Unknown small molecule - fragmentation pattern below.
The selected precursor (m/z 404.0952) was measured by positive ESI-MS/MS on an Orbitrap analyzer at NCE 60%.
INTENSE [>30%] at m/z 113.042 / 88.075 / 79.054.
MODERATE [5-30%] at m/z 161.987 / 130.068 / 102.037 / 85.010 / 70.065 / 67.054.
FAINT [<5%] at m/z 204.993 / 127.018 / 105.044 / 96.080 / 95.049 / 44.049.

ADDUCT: [M+H]+
NEUTRAL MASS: 403.0888
FRAGMENTS: 161.987 C6H6Cl2N+, 130.068 C6H12NS+, 113.042 C6H9S+, 88.075 C4H10NO+, 85.010 C4H5S+
FORMULA: C17H23Cl2N3O2S
RDBE: 7
GROUPS: tertiary amine; urea; thioether; benzene ring; morpholine; aryl chloride
SMILES: C1COCCN1C1(CNC(=O)Nc2ccc(Cl)c(Cl)c2)CCSCC1
